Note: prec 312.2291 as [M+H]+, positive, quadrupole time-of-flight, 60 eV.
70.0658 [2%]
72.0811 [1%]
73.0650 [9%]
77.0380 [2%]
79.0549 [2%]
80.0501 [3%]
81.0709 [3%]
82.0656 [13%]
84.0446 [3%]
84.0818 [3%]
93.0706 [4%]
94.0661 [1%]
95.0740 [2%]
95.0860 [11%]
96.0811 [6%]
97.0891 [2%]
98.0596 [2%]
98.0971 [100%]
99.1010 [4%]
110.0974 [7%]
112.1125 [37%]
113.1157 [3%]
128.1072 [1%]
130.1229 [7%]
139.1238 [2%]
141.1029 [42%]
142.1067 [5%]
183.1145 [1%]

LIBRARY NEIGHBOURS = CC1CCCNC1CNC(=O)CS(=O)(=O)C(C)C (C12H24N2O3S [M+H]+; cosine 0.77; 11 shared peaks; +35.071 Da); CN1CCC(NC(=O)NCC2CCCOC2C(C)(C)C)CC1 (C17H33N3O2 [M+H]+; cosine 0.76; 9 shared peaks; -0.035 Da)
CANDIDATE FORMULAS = C13H30FN3O4 (-0.7 ppm), C9H29N9OS (+0.8 ppm), C16H29N3O3 (+3.0 ppm), C10H30N7O2P (+6.3 ppm), C16H32ClF2N (+8.6 ppm); 12 CHNOPSFCl formulas within 10 ppm
FORMULA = C16H29N3O3
FRAGMENTS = 141.1029 C7H13N2O+; 112.1125 C7H14N+; 98.0971 C6H12N+; 95.0860 C7H11+; 82.0656 C5H8N+
SMILES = CC(=O)N1CCC(CNC(=O)N2CC(C)OC(C)(C)C2)CC1
